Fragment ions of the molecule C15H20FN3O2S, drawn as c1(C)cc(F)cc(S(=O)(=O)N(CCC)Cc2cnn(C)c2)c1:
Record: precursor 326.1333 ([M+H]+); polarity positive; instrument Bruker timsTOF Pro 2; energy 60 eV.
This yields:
68.0504 (7, C4H6N+), 83.0301 (18), 83.0615 (4, C4H7N2+), 89.0392 (2), 95.0609 (100, C5H7N2+), 97.0754 (3, C5H9N2+), 109.0452 (55, C7H6F+), 124.0875 (47)
CCS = 180.7
